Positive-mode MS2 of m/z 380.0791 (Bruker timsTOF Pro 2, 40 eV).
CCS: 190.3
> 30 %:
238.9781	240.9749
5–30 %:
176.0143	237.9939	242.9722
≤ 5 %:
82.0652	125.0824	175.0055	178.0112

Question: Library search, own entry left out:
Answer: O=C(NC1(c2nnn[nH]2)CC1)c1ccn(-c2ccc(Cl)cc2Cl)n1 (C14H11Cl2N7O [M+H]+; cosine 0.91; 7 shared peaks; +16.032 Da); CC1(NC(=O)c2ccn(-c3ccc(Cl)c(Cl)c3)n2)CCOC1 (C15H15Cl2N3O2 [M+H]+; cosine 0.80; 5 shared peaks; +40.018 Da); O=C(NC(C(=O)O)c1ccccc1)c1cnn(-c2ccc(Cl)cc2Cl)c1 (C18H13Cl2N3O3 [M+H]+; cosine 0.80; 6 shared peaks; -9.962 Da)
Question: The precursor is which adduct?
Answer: [M+H]+
Question: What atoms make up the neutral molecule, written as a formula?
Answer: C15H15Cl2N7O
Question: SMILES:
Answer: CCCC(NC(=O)c1ccn(-c2ccc(Cl)cc2Cl)n1)c1nnn[nH]1
